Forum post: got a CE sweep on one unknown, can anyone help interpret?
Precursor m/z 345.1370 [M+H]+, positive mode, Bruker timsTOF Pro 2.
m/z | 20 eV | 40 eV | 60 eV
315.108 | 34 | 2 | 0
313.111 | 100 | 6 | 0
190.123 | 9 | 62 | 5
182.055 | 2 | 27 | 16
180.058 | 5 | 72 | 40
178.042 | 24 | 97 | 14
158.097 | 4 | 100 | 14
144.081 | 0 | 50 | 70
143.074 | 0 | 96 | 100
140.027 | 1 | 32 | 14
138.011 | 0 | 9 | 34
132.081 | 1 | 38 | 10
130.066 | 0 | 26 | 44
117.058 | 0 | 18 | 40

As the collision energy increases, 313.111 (C18H18ClN2O+) gives way to 143.074 (C10H9N+) as the dominant ion.
Give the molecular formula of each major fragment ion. 313.111 C18H18ClN2O+, 190.123 C12H16NO+, 180.058 C10H11ClN+, 178.042 C10H9ClN+, 158.097 C11H12N+, 144.081 C10H10N+, 143.074 C10H9N+, 140.027 C7H7ClN+. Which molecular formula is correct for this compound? C19H21ClN2O2. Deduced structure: COCc1cccc(NC2CCCN(c3ccccc3Cl)C2=O)c1. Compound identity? 1-(2-chlorophenyl)-3-{[3-(methoxymethyl)phenyl]amino}piperidin-2-one.
